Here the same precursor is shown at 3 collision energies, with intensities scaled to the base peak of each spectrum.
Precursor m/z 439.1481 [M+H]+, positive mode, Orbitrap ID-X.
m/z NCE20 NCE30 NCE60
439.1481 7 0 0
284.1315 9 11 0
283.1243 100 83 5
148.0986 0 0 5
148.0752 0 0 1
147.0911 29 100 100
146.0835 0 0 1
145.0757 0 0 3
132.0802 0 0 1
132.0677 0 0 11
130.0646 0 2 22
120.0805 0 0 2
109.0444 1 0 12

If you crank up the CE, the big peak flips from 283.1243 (C17H16FN2O+) to 147.0911 (C9H11N2+).
{"fragments": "283.1243 C17H16FN2O+, 147.0911 C9H11N2+, 130.0646 C9H8N+, 109.0444 C7H6F+", "formula": "C24H23FN2O3S", "smiles": "Cc1ccc(S(=O)(=O)N2CCCc3cc(NC(=O)Cc4ccc(F)cc4)ccc32)cc1"}
